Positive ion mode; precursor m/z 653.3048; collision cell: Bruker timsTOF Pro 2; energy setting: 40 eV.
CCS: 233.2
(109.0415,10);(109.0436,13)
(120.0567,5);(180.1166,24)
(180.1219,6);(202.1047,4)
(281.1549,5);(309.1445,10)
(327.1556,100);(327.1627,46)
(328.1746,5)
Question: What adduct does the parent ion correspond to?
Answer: [2M+H]+
Question: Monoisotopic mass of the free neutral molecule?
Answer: 326.1491
Question: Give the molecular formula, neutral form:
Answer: C16H18N6O2
Question: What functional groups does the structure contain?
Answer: amide; pyridine; imidazole
Question: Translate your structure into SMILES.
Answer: CC(C)C(NC(=O)c1cn(C)cn1)c1nc(-c2cccnc2)no1
